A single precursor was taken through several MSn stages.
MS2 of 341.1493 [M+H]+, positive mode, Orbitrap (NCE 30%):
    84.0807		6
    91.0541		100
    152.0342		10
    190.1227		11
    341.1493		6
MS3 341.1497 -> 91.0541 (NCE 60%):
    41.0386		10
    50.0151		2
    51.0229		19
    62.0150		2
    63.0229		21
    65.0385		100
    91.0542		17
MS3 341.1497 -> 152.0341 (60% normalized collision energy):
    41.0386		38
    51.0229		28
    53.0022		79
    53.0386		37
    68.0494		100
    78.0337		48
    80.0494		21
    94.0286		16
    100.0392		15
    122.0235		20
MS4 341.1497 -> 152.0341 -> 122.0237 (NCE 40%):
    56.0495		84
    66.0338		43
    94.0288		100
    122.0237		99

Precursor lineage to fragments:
C19H21N2O4+ -(C12H14N2O4)-> C7H7+
C19H21N2O4+ -(C12H15NO)-> C7H6NO3+ -(CH2O)-> C6H4NO2+
{"formula": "C19H20N2O4", "smiles": "O(Cc1ccccc1)CC1CCN(C(=O)c2cncc(C(=O)O)c2)C1"}
